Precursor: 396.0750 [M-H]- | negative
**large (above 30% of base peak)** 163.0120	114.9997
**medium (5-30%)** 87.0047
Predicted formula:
C16H14F3N5O2S
Elemental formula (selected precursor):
C16H13F3N5O2S-
Which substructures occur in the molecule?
amide, thiophene, pyrazole, trifluoromethyl
SMILES:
FC(F)(F)c1ccc(=O)n(CCNC(=O)c2cc(-c3cccs3)nn2C)n1
MS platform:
Orbitrap ID-X
Energy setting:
60% (normalized)
